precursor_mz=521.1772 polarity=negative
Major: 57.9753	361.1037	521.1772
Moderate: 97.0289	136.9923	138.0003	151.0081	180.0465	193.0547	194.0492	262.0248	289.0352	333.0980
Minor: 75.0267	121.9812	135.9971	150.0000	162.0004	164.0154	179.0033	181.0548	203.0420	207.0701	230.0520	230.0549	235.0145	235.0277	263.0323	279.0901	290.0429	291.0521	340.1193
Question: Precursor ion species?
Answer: [M-H]-
Question: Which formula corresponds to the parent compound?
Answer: C23H28F2N6O4S
Question: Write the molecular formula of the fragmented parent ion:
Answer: C23H27F2N6O4S-
Question: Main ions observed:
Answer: 97.0289 C5H5O2-; 75.0267 C3H7S-
Question: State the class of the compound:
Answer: Triazolopyrimidines
Question: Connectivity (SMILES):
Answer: CCCSc1nc(NC2CC2c2ccc(F)c(F)c2)c2nnn(C3CC(OCCO)C(O)C3O)c2n1
Question: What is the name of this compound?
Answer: Ticagrelor
Question: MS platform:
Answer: Orbitrap ID-X
Question: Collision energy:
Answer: NCE 20/30/60 merged
